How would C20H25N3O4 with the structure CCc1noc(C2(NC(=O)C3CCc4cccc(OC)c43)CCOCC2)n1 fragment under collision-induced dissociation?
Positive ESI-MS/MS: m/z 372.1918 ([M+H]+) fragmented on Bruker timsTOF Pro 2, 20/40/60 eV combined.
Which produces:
91.055 12 C7H7+
100.076 7 C5H10NO+
115.055 4 C9H7+
117.070 4 C9H9+
132.057 3 C7H6N3+
147.081 100 C10H11O+
198.125 4 C9H16N3O2+
372.192 6 C20H26N3O4+
